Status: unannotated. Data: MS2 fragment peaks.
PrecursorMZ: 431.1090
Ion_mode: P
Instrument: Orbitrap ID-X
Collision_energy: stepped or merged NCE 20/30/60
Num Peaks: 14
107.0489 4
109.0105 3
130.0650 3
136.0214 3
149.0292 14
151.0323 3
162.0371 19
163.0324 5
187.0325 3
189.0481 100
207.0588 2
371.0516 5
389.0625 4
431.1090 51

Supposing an [M+H]+ ion, M works out to 431.1090 - 1.0073 = 430.1017 Da.
Considering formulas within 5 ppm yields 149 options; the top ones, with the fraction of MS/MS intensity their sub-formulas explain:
C13H18N8O7S -0.4 ppm, 100%
C21H22N2O4S2 -0.9 ppm, 100%
C15H21F3N2O7S -1.0 ppm, 100%
Tied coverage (C21H22N2O4S2 / C13H18N8O7S). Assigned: C21H22N2O4S2 | -0.9 ppm | RDBE 12
Fragment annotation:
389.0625 C18H17N2O4S2+, loss of propene (C3H6)
371.0516 C18H15N2O3S2+, loss of C3H8O
189.0481 C10H9N2S+, loss of C11H14O4S
163.0324 C8H7N2S+, loss of C13H16O4S
162.0371 C9H8NS+, loss of C12H15NO4S
136.0214 C7H6NS+, loss of C14H17NO4S
107.0489 C7H7O+, loss of C14H16N2O3S2
Candidate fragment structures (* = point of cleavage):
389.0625 *S(=O)(=O)c1ccc(CC(=O)OC2CN(c3nc4ccccc4s3)C2)cc1
189.0481 *C1CN(c2nc3ccccc3s2)C1
136.0214 *c1nc2ccccc2s1
Best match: n1c(N2CC(OC(=O)Cc3ccc(S(=O)(=O)C(C)C)cc3)C2)sc2ccccc12 [C21H22N2O4S2]
A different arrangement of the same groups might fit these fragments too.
